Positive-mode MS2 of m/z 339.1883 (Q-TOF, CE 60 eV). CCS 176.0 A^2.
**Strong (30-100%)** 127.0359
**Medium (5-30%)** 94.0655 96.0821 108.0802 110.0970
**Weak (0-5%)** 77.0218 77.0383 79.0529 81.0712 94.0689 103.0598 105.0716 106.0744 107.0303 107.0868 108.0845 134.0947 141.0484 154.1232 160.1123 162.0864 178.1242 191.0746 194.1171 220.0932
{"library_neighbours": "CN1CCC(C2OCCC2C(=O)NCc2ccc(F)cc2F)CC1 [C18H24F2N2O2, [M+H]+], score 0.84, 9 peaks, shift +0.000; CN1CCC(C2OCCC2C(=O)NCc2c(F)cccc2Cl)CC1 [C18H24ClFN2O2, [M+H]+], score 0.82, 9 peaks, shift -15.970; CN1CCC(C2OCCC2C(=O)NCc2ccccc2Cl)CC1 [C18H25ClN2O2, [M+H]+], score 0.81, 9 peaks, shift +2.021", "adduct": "[M+H]+", "candidate_formulas": "C18H24F2N2O2 (+1.3 ppm), C21H26N2S (-1.9 ppm), C13H25ClF2N6 (+3.8 ppm), C14H31N2O3PS (+5.1 ppm), C24H22N2 (+8.1 ppm); 35 CHNOPSFCl formulas within 10 ppm", "formula": "C18H24F2N2O2", "fragments": "127.0359 C7H5F2+; 110.0970 C7H12N+; 108.0802 C7H10N+; 96.0821 C6H10N+; 94.0655 C6H8N+", "smiles": "CN1CCC(C2OCCC2C(=O)NCc2cc(F)ccc2F)CC1"}
